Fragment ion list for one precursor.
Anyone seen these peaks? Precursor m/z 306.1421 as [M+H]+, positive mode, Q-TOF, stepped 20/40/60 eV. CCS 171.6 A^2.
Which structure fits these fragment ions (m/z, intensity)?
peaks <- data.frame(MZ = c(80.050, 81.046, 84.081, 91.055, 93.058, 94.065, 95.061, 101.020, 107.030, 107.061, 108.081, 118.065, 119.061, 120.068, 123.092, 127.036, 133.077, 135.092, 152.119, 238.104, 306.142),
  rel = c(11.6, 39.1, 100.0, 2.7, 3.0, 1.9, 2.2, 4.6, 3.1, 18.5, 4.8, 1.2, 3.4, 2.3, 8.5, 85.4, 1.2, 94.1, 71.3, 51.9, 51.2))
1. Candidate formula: C16H17F2N3O
2. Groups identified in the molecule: amide; benzene ring; piperidine; pyrazole; aryl fluoride
3. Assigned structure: O=C(Cc1ccc(F)c(F)c1)N1CCCCC1c1cn[nH]c1
4. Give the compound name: 2-(3,4-difluorophenyl)-1-[2-(1H-pyrazol-4-yl)piperidin-1-yl]ethan-1-one
